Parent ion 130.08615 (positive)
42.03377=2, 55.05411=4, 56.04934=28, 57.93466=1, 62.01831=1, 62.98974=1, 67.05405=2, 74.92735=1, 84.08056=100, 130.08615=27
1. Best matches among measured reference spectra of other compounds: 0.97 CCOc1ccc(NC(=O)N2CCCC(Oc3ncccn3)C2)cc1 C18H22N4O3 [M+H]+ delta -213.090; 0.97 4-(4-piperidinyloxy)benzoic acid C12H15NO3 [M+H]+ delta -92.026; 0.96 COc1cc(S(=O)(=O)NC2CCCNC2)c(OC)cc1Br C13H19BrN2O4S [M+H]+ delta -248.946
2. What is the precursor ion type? [M+H]+
3. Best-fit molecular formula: C6H11NO2
4. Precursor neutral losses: CH2O2 (formic acid (or H2O + CO)) to 84.08056, C2H5NO2 (glycine) to 55.05411
5. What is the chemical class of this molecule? Carboxylic acids and derivatives / Amino acids, peptides, and analogues
6. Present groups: carboxylic acid, secondary amine, piperidine
7. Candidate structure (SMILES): C(=O)(O)C1CCCCN1
8. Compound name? L-pipecolate
9. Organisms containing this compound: Phaseolus vulgaris, Lunaria annua, Homo sapiens and others
10. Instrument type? Orbitrap ID-X
11. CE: stepped or merged NCE 20/30/60
